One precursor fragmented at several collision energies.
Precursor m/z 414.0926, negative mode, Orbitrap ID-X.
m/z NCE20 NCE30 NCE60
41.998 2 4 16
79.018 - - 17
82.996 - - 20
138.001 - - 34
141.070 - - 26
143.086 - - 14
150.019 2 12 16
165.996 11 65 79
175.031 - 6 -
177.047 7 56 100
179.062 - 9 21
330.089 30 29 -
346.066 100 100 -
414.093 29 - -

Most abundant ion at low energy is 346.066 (C18H17ClNO2S-); at high energy it is 177.047 (C11H10Cl-).
ADDUCT: [M-H]-
FORMULA: C22H22ClNO3S
SMILES: O=C(NCC(O)(c1ccsc1)c1ccco1)C1(c2ccc(Cl)cc2)CCCC1
